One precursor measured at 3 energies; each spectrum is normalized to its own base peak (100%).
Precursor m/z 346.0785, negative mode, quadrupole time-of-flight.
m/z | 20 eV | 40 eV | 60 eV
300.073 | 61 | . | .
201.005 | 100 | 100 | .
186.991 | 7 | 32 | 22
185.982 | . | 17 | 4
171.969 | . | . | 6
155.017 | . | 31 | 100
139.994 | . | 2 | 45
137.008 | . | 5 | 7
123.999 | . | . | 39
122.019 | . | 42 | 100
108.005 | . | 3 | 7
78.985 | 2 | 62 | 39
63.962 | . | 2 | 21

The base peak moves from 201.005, C8H9O2S2-, at the lowest energy to 122.019, C7H6S-, at the highest.
Adduct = [M+HCOO]-
Formula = C13H19NO3S2
Smiles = S(C)(=O)(=O)c1ccc(SCC(=O)NCC(C)C)cc1
